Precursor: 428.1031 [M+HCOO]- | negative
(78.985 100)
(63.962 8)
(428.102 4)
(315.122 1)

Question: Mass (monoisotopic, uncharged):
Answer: 383.1052
Question: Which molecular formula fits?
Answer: C18H17N5O3S
Question: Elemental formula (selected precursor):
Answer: C19H18N5O5S-
Question: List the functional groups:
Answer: nitrile, sulfonamide, pyridine, pyrimidine
Question: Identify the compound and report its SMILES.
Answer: c1cccn2cc(Cn3cnc4c(c3=O)CCN(S(C)(=O)=O)C4)c(C#N)c12
Question: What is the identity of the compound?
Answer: 2-({7-methanesulfonyl-4-oxo-3H,4H,5H,6H,7H,8H-pyrido[3,4-d]pyrimidin-3-yl}methyl)indolizine-1-carbonitrile
Question: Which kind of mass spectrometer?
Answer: Bruker timsTOF Pro 2
Question: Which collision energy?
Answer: 20 eV
Question: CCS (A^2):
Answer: 196.0
